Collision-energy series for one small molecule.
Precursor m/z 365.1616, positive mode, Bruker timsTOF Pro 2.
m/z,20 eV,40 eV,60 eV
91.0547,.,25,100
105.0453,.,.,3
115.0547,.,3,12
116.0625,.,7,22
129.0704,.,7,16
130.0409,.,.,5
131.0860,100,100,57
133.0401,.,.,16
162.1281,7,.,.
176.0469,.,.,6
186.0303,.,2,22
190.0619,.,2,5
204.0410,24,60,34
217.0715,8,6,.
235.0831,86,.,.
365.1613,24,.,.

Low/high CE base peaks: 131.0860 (C10H11+) / 91.0547 (C7H7+).
1. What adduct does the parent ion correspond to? [M+H]+
2. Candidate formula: C20H20N4O3
3. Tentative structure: Cc1cc(C(=O)N(C)C2CCc3ccccc3C2)nc2nc(O)[nH]c(=O)c12
4. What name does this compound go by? 2-hydroxy-N,5-dimethyl-4-oxo-N-(1,2,3,4-tetrahydronaphthalen-2-yl)-3H,4H-pyrido[2,3-d]pyrimidine-7-carboxamide
